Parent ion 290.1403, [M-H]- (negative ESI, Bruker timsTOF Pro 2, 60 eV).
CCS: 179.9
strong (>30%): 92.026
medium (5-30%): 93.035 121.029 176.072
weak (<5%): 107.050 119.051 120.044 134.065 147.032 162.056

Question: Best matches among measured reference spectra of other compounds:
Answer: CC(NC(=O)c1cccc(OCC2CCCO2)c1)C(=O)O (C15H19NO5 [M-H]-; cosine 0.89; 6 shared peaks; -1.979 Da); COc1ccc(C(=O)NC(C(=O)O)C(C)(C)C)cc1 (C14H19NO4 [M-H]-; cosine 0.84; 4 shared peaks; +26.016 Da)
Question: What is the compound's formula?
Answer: C16H21NO4
Question: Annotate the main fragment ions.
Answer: 176.072 C10H10NO2-; 121.029 C7H5O2-; 93.035 C6H5O-; 92.026 C6H4O-
Question: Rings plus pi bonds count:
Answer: 7
Question: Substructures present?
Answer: carboxylic acid; amide; benzene ring
Question: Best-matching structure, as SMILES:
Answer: CCC(NC(=O)c1cccc(OC2CCCC2)c1)C(=O)O
